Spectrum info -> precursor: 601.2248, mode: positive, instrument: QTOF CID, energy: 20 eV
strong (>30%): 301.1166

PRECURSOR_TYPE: [2M+H]+. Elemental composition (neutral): C14H15F3N2O2.
